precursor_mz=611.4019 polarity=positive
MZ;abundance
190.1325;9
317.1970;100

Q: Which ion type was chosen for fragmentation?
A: [2M+Na]+
Q: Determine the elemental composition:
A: C15H26N4O2
Q: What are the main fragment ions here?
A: 190.1325 C9H17N3Na+
Q: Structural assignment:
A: Cn1nc(CC(C)(C)C)cc1NC(=O)NCC1CCCO1
Q: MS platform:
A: Bruker timsTOF Pro 2
Q: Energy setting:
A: 40 eV
Q: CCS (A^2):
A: 262.0
